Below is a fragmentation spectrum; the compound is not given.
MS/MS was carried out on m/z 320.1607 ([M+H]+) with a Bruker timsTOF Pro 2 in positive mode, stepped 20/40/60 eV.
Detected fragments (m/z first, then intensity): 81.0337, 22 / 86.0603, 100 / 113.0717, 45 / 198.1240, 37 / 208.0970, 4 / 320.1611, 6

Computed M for [M+H]+: 320.1607 - 1.0073 = 319.1534
With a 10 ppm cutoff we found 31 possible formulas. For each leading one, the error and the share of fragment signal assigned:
C16H21N3O4 +0.7 ppm, 100%
C9H21N9O2S -1.5 ppm, 100%
C11H22ClN7O2 +3.4 ppm, 100%
C10H22N7O3P +3.9 ppm, 100%
C12H17N9O2 +9.1 ppm, 100%
Same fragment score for C16H21N3O4 and C12H17N9O2; reported formula C16H21N3O4 (error +0.7 ppm, RDBE 8).
Identify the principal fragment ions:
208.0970 C11H14NO3+, loss of C5H8N2O
198.1240 C9H16N3O2+, loss of C7H6O2
113.0717 C5H9N2O+, loss of C11H13NO3
86.0603 C4H8NO+, loss of C12H14N2O3
81.0337 C5H5O+, loss of C11H17N3O3
Conclusion: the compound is C1(c2nnc(C(C)C)o2)COCCN1C(=O)CCc1ccco1, formula C16H21N3O4.
